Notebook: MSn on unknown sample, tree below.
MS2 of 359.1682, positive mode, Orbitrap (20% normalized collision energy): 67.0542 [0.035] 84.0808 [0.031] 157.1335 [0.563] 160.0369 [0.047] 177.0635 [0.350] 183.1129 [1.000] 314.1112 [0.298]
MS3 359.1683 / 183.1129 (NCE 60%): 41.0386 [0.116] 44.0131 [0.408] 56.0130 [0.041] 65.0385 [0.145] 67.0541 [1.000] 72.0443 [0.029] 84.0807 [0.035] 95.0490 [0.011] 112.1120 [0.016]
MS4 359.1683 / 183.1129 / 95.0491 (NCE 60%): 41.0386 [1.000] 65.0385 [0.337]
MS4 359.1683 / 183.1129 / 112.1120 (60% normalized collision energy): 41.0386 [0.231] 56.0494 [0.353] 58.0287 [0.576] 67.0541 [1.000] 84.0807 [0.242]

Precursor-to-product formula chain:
C16H22F3N4O2+, minus C7H7F3N2 gives C9H15N2O2+, minus C3H8N2O gives C6H7O+
C16H22F3N4O2+, minus C7H7F3N2 gives C9H15N2O2+, minus C2HNO2 gives C7H14N+
adduct: [M+H]+
formula: C16H21F3N4O2
smiles: CCNC(=O)C1(CNC(=O)NCc2cnccc2C(F)(F)F)CCC1
